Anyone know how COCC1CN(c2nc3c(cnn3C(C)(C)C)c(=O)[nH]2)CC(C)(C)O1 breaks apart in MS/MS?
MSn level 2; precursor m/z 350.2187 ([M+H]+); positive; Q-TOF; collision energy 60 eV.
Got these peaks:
[84.0819, 6], [110.0354, 20], [119.0358, 14], [120.0561, 8], [122.0356, 46], [134.0725, 7], [135.0310, 100], [136.0152, 14], [148.0515, 21], [161.0466, 8], [162.0674, 18], [164.0576, 34], [174.0543, 7], [176.0576, 27], [188.0584, 26], [189.0753, 26], [190.0732, 36], [208.0840, 10], [218.1044, 13], [262.1305, 11]
CCS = 187.2
